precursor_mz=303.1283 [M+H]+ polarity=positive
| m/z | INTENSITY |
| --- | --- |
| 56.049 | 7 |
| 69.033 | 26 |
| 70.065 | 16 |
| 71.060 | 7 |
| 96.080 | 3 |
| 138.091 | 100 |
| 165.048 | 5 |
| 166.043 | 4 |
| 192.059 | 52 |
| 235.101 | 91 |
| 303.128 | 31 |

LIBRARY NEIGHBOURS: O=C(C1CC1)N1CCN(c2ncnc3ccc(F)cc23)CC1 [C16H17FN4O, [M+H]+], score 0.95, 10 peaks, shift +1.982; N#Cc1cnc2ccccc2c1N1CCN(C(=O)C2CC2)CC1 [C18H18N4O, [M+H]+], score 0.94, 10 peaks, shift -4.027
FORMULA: C15H18N4OS
PRECURSOR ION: C15H19N4OS+
FRAGMENTS: 235.101 C11H15N4S+; 192.059 C9H10N3S+; 166.043 C7H8N3S+; 138.091 C8H12NO+; 96.080 C6H10N+; 70.065 C4H8N+; 69.033 C4H5O+; 56.049 C3H6N+
GROUPS: amide, piperazine, thiophene, pyrimidine
SMILES: Cc1csc2c(N3CCN(C(=O)C4CC4)CC3)ncnc12
INSTRUMENT: Orbitrap ID-X
COLLISION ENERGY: NCE 45
